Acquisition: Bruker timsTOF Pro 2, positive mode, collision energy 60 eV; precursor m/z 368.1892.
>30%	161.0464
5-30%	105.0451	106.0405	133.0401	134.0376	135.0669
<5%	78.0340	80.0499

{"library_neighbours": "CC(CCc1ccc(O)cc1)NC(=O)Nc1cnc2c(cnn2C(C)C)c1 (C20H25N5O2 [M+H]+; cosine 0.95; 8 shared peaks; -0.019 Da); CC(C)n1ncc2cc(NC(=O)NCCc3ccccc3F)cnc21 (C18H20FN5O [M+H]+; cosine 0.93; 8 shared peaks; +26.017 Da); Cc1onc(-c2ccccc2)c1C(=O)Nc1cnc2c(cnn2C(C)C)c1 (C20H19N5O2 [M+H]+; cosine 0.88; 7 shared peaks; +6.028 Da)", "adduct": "[M+H]+", "neutral_mass": "367.1808", "formula": "C20H22FN5O", "smiles": "CC(C)n1ncc2cc(NC(=O)NC3CC(c4ccc(F)cc4)C3)cnc21"}
